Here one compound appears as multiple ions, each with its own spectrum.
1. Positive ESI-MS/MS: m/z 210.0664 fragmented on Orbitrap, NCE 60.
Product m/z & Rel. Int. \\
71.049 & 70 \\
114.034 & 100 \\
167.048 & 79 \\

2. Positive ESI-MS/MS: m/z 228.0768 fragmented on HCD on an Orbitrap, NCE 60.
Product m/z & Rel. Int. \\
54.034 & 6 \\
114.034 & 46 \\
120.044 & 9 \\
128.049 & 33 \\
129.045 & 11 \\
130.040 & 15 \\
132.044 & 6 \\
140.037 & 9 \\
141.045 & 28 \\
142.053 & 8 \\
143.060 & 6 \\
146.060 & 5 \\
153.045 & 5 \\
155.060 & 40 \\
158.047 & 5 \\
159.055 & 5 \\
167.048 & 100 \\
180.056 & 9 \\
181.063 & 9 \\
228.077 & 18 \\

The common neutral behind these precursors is 227.0697 from 210.0664 as [M+H-H2O]+; 227.0695 from 228.0768 as [M+H]+.
Anyone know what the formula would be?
C12H9N3O2
Determine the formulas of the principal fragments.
from the [M+H-H2O]+ precursor, 167.048 C10H5N3+
Inferred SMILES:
Cc1cc(C(=O)O)nn1-c1cccc(C#N)c1
